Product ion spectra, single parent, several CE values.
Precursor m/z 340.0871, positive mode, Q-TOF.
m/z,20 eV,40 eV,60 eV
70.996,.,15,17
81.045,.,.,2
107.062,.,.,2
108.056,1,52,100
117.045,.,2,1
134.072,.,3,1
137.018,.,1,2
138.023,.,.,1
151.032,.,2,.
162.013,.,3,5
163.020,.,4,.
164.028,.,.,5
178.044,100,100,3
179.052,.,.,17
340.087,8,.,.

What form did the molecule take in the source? [M+H]+
Fragment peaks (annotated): 178.044 C8H8N3S+
Formula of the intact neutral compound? C16H13N5O2S
Structural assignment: Cn1cc(-c2nc(COc3ccc(-c4nnco4)cc3)cs2)cn1
